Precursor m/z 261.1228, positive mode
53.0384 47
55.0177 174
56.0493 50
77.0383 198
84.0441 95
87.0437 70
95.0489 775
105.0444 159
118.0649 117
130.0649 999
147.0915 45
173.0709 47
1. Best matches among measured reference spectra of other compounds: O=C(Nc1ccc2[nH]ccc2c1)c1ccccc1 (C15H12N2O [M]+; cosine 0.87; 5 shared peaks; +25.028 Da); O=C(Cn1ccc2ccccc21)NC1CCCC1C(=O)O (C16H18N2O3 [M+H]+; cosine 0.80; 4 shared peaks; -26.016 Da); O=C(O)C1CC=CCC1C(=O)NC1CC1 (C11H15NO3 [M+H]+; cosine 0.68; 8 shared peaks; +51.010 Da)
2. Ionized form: [M+H]+
3. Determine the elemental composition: C14H16N2O3
4. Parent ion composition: C14H17N2O3+
5. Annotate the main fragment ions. 130.0649 C9H8N+; 118.0649 C8H8N+; 105.0444 C6H5N2+; 87.0437 C4H7O2+; 84.0441 C4H6NO+; 77.0383 C6H5+; 56.0493 C3H6N+; 55.0177 C3H3O+
6. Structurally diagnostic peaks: 77.0383 = phenyl
7. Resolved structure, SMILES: COC(=O)CCC(=O)N1CCC(c2ccccc2)=N1
8. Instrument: Orbitrap ID-X
9. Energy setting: NCE 60%
